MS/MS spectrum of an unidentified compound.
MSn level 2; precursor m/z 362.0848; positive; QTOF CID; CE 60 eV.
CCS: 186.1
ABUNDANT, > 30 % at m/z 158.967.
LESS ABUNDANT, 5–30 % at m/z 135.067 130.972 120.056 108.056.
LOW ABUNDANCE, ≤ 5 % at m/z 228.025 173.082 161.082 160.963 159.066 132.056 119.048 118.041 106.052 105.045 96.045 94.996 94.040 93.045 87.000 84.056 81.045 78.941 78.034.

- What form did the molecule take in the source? [M+H]+
- Which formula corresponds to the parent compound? C16H16ClN5OS
- Predicted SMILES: Cc1csc(C(=O)N2CCC(Nc3ccc4nccn4n3)C2)c1Cl
